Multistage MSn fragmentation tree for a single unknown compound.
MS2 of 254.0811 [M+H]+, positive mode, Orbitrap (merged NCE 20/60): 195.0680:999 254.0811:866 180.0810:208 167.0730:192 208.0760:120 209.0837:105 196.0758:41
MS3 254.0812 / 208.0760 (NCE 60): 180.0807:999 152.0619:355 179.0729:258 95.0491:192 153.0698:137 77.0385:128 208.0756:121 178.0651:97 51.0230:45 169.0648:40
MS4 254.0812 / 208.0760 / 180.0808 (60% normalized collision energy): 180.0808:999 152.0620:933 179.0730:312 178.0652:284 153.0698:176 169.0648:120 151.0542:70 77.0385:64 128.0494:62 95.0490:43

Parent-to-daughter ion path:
C15H12NO3+, minus CH2O2 gives C14H10NO+, minus CO gives C13H10N+
Question: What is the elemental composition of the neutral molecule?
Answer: C15H11NO3
Question: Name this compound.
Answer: Cridanimod
Question: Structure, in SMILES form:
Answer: O=C(O)Cn1c2ccccc2c(=O)c2ccccc21
